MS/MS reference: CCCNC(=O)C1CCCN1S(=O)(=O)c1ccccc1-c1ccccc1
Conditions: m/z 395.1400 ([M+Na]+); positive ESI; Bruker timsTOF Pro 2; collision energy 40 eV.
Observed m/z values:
| m/z | rel. int. |
|---|---|
| 395.1418 | 100 |
| 92.0481 | 73 |
| 109.0508 | 44 |
| 177.0999 | 43 |
| 108.0445 | 4 |
Collision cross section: 188.1
